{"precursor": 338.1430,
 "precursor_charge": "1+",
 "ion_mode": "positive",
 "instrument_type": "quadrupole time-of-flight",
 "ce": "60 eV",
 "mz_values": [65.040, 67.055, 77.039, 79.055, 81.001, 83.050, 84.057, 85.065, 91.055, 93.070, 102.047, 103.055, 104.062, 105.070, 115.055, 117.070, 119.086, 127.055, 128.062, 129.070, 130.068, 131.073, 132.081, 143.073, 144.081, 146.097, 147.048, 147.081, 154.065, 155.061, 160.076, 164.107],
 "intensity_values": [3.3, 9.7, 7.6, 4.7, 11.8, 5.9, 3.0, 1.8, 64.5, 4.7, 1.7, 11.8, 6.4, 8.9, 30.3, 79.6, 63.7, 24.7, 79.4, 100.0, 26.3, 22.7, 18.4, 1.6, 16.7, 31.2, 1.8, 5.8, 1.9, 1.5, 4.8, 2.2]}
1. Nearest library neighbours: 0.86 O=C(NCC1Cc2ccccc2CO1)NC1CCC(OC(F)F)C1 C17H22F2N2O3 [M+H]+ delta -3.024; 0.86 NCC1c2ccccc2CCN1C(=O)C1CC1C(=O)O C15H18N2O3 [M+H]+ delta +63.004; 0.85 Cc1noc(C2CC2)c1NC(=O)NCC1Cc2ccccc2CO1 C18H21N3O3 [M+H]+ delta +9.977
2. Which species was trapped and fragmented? [M+H]+
3. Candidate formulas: C11H22F3NO7 (+2.6 ppm), C17H23NO4S (+2.8 ppm), C12H23F4NO3S (+6.7 ppm); 51 CHNOPSFCl formulas within 10 ppm
4. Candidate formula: C17H23NO4S
5. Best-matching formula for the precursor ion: C17H24NO4S+
6. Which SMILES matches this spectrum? CS(=O)(=O)CC1(CC(=O)N2CCc3ccccc3C2CO)CC1
